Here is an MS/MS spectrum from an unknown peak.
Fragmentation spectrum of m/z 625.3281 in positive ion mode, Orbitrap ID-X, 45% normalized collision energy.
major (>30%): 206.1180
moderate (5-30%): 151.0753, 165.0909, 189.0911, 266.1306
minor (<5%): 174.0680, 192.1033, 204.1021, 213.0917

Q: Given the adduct [M+H]+, what is the neutral mass? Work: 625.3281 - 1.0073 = 624.3208 Da.
256 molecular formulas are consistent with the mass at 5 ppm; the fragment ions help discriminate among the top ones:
C32H50Cl2N4O4 -0.1 ppm, 100%
C31H44N8O4S +0.3 ppm, 100%
C35H45FN2O7 -0.4 ppm, 100%
C38H44N2O6 +1.4 ppm, 98%
Both C38H44N2O6 and C32H50Cl2N4O4 account for the product ions equally. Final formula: C38H44N2O6 (+1.4 ppm, RDBE 18).
Consistent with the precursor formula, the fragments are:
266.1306 C18H18O2+, loss of C20H27N2O4
213.0917 C14H13O2+, loss of C24H32N2O4
206.1180 C12H16NO2+, loss of C26H29NO4
204.1021 C12H14NO2+, loss of C26H31NO4
189.0911 C12H13O2+, loss of C26H32N2O4
174.0680 C11H10O2+, loss of C27H35N2O4
165.0909 C10H13O2+, loss of C28H32N2O4
151.0753 C9H11O2+, loss of C29H34N2O4
Substructure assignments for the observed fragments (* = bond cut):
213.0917 *Cc1ccc(Oc2cc(C*)ccc2O)cc1
The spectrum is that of Dauricine, C38H44N2O6, SMILES COc1cc2c(cc1OC)C(Cc1ccc(Oc3cc(CC4c5cc(OC)c(OC)cc5CCN4C)ccc3O)cc1)N(C)CC2.
Assigned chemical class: Benzylisoquinolines
